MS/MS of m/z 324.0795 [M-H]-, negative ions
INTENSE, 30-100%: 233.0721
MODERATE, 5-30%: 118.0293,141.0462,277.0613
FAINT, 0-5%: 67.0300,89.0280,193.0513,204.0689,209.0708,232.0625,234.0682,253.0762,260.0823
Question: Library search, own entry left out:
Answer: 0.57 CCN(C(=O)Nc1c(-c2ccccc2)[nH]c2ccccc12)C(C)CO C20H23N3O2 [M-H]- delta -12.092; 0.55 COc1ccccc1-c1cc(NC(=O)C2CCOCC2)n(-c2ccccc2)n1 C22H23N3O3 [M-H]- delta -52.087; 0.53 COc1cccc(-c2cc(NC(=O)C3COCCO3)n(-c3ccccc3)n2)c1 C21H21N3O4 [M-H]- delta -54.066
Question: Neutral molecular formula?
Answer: C17H12FN3O3
Question: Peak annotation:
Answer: 260.0823 C16H10N3O-; 141.0462 C9H5N2-; 118.0293 C7H4NO-
Question: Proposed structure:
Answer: O=C(O)c1ccc(F)c(NC(=O)c2cccc(-n3cccn3)c2)c1
Question: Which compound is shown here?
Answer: 4-fluoro-3-[3-(1H-pyrazol-1-yl)benzamido]benzoic acid
Question: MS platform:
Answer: Bruker timsTOF Pro 2
Question: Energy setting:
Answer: 40 eV
Question: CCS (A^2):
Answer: 171.3
